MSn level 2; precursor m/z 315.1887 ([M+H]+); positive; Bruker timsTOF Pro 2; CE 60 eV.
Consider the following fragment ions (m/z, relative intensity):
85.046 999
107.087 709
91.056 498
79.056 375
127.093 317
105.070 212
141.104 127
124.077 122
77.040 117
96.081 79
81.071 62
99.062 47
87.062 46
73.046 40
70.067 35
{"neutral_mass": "314.1806", "formula": "C16H24F2N2O2", "rdbe": "5", "groups": "amide; lactam; piperidine", "smiles": "CCC1(C(=O)N2CCCC3C(=O)NCC32)CCC(F)(F)CC1", "name": "(4aR,7aS)-1-(1-ethyl-4,4-difluorocyclohexanecarbonyl)-octahydro-1H-pyrrolo[3,4-b]pyridin-5-one"}
